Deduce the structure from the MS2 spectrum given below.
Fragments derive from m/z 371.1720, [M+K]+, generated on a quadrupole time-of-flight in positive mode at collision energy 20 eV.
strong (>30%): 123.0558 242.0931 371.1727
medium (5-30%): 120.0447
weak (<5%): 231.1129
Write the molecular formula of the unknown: C19H28N2O3. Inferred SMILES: CN(C)C(=O)COc1ccccc1CN1CCOC2(CCCC2)C1. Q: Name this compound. N,N-dimethyl-2-[2-({6-oxa-9-azaspiro[4.5]decan-9-yl}methyl)phenoxy]acetamide.
